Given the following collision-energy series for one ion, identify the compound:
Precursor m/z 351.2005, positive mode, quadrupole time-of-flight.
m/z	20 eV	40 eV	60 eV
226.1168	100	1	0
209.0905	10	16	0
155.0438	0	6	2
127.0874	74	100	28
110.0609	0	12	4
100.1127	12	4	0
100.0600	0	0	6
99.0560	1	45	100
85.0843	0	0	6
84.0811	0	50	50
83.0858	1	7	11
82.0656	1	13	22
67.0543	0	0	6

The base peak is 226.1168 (C8H15F3N3O+) when the collision energy is low and 99.0560 (C4H7N2O+) when it is high.
1. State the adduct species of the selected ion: [M+H]+
2. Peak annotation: 226.1168 C8H15F3N3O+; 209.0905 C8H12F3N2O+; 127.0874 C6H11N2O+; 100.1127 C6H14N+; 99.0560 C4H7N2O+; 84.0811 C5H10N+; 83.0858 C6H11+; 82.0656 C5H8N+
3. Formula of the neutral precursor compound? C15H25F3N4O2
4. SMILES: O=C(NC1CCCCC1)NC1CCN(C(=O)NCC(F)(F)F)CC1
5. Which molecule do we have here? 4-[(cyclohexylcarbamoyl)amino]-N-(2,2,2-trifluoroethyl)piperidine-1-carboxamide
